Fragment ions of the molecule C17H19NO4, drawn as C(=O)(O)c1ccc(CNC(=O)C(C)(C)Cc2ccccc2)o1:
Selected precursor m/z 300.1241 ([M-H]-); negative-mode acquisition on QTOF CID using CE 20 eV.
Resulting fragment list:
TALL (> 30 %): 256.135 [C16H18NO2-]
MEDIUM (5–30 %): 96.046 [C5H6NO-] / 176.108 [C11H14NO-] / 238.125 [C16H16NO-]
SHORT (≤ 5 %): 123.032 [C6H5NO2-] / 165.079 [C9H11NO2-] / 300.123 [C17H18NO4-]
